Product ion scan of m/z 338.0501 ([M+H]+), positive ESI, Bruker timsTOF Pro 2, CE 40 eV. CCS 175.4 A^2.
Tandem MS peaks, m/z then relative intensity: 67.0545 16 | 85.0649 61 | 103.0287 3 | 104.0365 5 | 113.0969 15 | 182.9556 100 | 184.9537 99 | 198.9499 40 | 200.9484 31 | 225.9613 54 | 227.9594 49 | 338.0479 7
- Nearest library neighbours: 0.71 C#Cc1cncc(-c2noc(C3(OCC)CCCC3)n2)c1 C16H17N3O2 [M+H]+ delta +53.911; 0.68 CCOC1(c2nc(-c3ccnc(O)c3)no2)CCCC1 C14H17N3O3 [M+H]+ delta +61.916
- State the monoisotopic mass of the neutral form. 337.0426
- Which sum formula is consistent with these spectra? C14H16BrN3O2
- Main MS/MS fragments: 225.9613 C7H5BrN3O+, 85.0649 C5H9O+, 67.0545 C5H7+
- Resolved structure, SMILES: CCOC1(c2nc(-c3ccncc3Br)no2)CCCC1
